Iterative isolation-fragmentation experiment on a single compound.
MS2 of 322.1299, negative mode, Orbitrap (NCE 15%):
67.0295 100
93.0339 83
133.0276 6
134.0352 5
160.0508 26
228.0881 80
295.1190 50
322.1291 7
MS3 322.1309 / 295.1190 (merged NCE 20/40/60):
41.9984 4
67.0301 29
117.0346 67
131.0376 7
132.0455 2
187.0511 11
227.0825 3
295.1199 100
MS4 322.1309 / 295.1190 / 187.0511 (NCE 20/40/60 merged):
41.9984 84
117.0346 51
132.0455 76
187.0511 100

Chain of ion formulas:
C17H16N5O2-, minus CHN gives C16H15N4O2-, minus C6H8N2 gives C10H7N2O2-
{"adduct": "[M-H]-", "formula": "C17H17N5O2", "smiles": "N#Cc1nc(COc2ccccc2)oc1NCCCn1ccnc1"}
